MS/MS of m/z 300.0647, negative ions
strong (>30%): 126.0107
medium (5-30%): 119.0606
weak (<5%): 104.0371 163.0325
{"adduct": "[M-H]-", "neutral_mass": "301.0730", "formula": "C14H12ClN5O", "fragments": "126.0107 C6H5ClN-; 119.0606 C7H7N2-", "groups": "urea, benzene ring, aryl chloride", "smiles": "Cn1nnc2cc(NC(=O)Nc3ccc(Cl)cc3)ccc21", "name": "N-(4-chlorophenyl)-N'-(1-methyl-1H-1,2,3-benzotriazol-5-yl)urea", "instrument": "Orbitrap ID-X", "collision_energy": "NCE 60%"}
